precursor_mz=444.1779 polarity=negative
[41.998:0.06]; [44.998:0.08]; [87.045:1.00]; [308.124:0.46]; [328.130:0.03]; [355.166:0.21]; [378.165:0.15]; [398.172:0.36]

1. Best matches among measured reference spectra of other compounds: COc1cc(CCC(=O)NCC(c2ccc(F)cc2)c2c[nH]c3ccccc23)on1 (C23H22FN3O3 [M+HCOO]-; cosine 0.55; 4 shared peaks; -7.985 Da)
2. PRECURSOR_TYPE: [M+HCOO]-
3. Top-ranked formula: C18H26FN3O6
4. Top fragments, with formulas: 398.172 C18H25FN3O6-; 378.165 C18H24N3O6-; 308.124 C14H18N3O5-; 87.045 C4H7O2-; 44.998 CHO2-
5. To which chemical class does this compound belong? Nucleosides, nucleotides, and analogues > Pyrimidine nucleosides > Pyrimidine 2-deoxyribonucleosides
6. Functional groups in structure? ester, pyrimidine
7. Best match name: Mericitabine
8. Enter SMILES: CC(C)C(=O)OCC1OC(n2ccc(N)nc2=O)C(C)(F)C1OC(=O)C(C)C
9. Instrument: Orbitrap ID-X
10. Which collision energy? NCE 20%
